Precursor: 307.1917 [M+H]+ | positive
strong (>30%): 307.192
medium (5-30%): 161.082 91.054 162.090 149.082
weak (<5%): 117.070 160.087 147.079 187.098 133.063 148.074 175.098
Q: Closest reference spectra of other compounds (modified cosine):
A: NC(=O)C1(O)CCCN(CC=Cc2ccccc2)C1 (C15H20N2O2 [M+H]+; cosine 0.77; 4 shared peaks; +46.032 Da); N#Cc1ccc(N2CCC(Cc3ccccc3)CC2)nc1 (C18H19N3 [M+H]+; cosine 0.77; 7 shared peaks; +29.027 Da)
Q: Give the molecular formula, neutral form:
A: C19H22N4
Q: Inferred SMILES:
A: Cn1c(N2CCC(Cc3ccccc3)CC2)nc2cccnc21
Q: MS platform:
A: Orbitrap ID-X
Q: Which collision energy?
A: merged NCE 20/60
